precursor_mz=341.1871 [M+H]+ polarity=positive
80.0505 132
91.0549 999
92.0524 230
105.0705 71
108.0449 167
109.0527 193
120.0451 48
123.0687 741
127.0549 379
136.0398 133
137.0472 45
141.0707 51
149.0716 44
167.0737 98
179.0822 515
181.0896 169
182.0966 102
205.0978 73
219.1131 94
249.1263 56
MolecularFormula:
C20H24N2O3
Annotated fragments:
179.0822 C9H11N2O2+; 136.0398 C7H6NO2+; 127.0549 C10H7+; 123.0687 C7H9NO+; 109.0527 C6H7NO+; 108.0449 C6H6NO+; 91.0549 C7H7+; 80.0505 C5H6N+
Index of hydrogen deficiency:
10
Substructures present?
amide, methoxy, benzene ring, pyridine, pyrrolidine
Give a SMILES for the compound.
COc1cc(C(=O)N2CCC(COCc3ccccc3)C2)cc(C)n1
Give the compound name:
4-{3-[(benzyloxy)methyl]pyrrolidine-1-carbonyl}-2-methoxy-6-methylpyridine
Instrument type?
Bruker timsTOF Pro 2
Collision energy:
60 eV
Collision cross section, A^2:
180.0
